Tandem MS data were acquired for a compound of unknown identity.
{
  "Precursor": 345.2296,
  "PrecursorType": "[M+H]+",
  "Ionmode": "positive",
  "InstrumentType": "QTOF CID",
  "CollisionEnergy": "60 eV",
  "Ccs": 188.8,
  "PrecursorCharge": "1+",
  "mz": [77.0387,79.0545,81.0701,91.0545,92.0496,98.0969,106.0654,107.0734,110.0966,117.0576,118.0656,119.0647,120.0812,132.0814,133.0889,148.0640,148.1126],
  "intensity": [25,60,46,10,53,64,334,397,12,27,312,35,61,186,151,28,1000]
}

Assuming [M+H]+, what neutral mass results? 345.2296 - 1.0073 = 344.2223 Da.
Elemental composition C19H28N4O2 (+3.2 ppm, RDBE 8), picked from 21 formulas within 10 ppm.
Assigned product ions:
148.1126 C10H14N+, loss of C9H15N3O2
133.0889 C9H11N+, loss of C10H18N3O2
132.0814 C9H10N+, loss of C10H19N3O2
120.0812 C8H10N+, loss of C11H19N3O2
118.0656 C8H8N+, loss of C11H21N3O2
107.0734 C7H9N+, loss of C12H20N3O2
106.0654 C7H8N+, loss of C12H21N3O2
98.0969 C6H12N+, loss of C13H17N3O2
79.0545 C6H7+, loss of C13H22N4O2
Fragments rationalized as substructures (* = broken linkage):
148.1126 *C(c1ncccc1C)C(C)C
107.0734 *C(*)c1ncccc1C
106.0654 *C(*)c1ncccc1C
98.0969 *NC1CCCCC1*
Best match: Cc1cccnc1C(NC(=O)N1CC(=O)NC2CCCCC21)C(C)C [C19H28N4O2]
